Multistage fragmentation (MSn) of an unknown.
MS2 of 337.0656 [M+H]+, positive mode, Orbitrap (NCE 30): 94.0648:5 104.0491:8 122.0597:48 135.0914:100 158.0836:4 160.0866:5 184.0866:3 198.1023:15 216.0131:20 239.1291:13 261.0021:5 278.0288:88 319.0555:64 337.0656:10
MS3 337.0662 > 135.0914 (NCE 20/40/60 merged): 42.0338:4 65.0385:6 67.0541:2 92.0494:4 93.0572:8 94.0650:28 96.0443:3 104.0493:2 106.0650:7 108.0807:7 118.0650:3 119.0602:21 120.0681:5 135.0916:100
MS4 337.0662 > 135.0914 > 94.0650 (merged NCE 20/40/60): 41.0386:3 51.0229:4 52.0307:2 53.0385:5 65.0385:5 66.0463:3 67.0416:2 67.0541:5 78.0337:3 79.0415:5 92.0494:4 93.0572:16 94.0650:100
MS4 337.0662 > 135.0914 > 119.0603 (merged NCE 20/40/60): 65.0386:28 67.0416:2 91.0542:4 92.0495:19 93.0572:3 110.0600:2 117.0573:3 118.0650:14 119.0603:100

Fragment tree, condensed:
C14H18BrN4O+ -(C6H7BrN2O)-> C8H11N2+ -(C2H3N)-> C6H8N+
C14H18BrN4O+ -(C6H7BrN2O)-> C8H11N2+ -(CH4)-> C7H7N2+
{"formula": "C14H17BrN4O", "smiles": "OC(CN(C)c1nc(C)nc(C)c1Br)c1cccnc1"}
